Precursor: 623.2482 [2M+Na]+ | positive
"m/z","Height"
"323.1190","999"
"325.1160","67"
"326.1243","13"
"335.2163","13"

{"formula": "C17H20N2OS", "precursor_ion": "C34H40N4NaO2S2+", "instrument": "Bruker timsTOF Pro 2", "collision_energy": "40 eV", "ccs": "256.4"}
